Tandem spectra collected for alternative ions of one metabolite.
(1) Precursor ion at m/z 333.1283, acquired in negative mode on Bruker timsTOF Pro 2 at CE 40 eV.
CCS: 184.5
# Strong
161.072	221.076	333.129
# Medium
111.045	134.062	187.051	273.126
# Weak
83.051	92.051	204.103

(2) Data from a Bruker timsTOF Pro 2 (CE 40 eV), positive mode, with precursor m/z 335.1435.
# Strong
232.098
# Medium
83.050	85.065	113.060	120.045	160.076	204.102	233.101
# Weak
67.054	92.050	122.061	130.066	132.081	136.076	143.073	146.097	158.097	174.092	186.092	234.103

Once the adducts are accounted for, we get 334.1356 from 333.1283 as [M-H]-; 334.1362 from 335.1435 as [M+H]+.
Formula	C17H22N2O3S
Fragments	from the [M-H]- precursor, 273.126 C15H17N2O3-, 221.076 C11H13N2OS-, 187.051 C10H7N2O2-, 161.072 C9H9N2O-, 134.062 C8H8NO-
Name	N-[3-(thiomorpholine-4-carbonyl)phenyl]oxane-4-carboxamide
Smiles	O=C(Nc1cccc(C(=O)N2CCSCC2)c1)C1CCOCC1
